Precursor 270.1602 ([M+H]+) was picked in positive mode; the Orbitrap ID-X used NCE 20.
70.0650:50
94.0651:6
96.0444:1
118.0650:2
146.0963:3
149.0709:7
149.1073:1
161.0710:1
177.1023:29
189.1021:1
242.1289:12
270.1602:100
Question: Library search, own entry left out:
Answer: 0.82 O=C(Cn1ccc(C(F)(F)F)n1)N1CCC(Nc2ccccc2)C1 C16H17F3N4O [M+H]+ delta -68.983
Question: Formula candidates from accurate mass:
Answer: C16H19N3O (+0.4 ppm), C8H23N5O3S (+2.8 ppm), C13H20FN3O2 (-3.8 ppm); 4 CHNOPSFCl formulas within 5 ppm
Question: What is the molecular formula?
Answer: C16H19N3O
Question: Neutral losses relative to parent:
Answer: C2H4 (ethylene) to 242.1289
Question: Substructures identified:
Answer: amide; aniline nitrogen; nitrile; benzene ring; pyrrolidine
Question: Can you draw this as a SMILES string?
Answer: N#CC1(CC(=O)N2CCC(Nc3ccccc3)C2)CC1
